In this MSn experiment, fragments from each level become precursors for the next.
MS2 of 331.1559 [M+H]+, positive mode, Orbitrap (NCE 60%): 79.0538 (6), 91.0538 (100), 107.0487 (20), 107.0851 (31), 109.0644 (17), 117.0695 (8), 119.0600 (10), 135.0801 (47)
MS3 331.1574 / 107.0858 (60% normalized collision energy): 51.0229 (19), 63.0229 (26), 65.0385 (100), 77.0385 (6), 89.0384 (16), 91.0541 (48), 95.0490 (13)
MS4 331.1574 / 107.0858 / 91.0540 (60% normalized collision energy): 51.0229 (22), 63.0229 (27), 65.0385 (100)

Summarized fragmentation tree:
C19H24ClN2O+, minus C11H13ClN2O gives C8H11+, minus CH4 gives C7H7+
- What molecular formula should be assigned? C19H23ClN2O
- SMILES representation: c1(CN2CCN(c3ccc(Cl)cc3)CC2)ccccc1OCC
